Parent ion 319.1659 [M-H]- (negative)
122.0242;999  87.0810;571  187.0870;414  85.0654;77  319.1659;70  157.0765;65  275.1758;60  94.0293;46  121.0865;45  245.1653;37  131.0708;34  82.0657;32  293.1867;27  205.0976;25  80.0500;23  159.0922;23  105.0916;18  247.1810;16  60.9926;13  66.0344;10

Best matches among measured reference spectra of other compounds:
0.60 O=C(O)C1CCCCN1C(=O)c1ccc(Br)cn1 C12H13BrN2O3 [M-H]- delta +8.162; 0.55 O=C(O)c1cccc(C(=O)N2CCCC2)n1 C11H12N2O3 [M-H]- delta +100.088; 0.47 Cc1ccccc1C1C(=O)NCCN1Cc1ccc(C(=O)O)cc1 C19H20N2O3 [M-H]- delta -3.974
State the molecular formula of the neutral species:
C17H24N2O4
Precursor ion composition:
C17H23N2O4-
Tentative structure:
CC(C)CCOC1CCN(C(=O)c2ccc(C(=O)O)cn2)CC1
Instrument:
Orbitrap ID-X
Which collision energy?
NCE 30
